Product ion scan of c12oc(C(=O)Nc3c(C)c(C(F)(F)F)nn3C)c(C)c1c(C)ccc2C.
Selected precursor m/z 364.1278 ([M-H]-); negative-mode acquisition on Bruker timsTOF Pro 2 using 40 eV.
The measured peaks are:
159.0818; 1000
364.1292; 272
157.0660; 156
204.0393; 101
131.0866; 39
144.0581; 30
